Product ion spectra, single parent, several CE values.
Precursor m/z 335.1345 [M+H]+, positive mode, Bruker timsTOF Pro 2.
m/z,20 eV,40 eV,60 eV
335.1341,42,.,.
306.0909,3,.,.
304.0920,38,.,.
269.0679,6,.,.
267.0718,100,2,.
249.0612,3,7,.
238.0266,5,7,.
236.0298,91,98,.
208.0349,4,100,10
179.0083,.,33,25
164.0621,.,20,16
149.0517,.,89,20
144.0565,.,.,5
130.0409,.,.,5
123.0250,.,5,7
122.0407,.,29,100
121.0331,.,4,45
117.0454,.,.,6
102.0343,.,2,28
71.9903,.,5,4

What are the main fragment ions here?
304.0920 C15H15FN3OS+; 267.0718 C11H12FN4OS+; 236.0298 C10H7FN3OS+; 208.0349 C9H7FN3S+; 179.0083 C8H4FN2S+; 164.0621 C8H7FN3+
Anyone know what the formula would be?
C16H19FN4OS
Write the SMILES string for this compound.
CNC(=O)CSc1nnc(-c2ccccc2F)n1C1CCCC1
Any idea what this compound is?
2-{[4-cyclopentyl-5-(2-fluorophenyl)-4H-1,2,4-triazol-3-yl]sulfanyl}-N-methylacetamide
